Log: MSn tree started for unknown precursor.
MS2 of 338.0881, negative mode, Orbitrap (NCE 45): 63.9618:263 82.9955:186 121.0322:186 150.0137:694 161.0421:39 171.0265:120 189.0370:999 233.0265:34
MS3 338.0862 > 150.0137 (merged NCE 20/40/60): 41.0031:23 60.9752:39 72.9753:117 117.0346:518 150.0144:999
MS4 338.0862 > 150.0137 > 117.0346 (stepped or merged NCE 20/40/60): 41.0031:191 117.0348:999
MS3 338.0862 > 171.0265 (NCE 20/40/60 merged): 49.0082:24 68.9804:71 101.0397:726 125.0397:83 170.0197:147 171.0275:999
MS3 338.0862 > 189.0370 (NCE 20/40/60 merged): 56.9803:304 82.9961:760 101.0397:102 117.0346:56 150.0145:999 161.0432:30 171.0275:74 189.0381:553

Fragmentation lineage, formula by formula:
C16H20NO3S2- -(C5H13NO3S)-> C11H7S-
C16H20NO3S2- -(C5H11NO2S)-> C11H9OS-
How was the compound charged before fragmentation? [M-H]-. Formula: C16H21NO3S2. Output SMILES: CC(C)CS(=O)(=O)NCc1ccc(C(O)c2ccccc2)s1.
